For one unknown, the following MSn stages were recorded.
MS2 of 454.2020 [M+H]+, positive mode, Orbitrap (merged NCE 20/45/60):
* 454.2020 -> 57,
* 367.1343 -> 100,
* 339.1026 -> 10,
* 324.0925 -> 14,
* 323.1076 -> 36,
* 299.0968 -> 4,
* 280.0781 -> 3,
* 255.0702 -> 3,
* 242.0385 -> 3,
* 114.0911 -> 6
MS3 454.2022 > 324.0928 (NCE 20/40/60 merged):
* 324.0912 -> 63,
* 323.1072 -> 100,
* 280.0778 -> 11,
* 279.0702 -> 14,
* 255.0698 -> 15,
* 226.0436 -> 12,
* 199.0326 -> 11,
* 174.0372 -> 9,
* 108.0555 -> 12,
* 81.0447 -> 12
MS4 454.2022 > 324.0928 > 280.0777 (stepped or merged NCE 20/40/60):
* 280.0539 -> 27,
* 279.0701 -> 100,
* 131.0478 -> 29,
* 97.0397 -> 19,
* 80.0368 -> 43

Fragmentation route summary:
C22H28N7O2S+ -(C6H14N2O)-> C16H14N5OS+ -(CH2NO)-> C15H12N4S+
Give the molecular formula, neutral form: C22H27N7O2S
Proposed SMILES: O=C1c2cc(-c3ccnc(Nc4ccnn4C)n3)sc2C(C)(C)N1CCN1CCOCC1
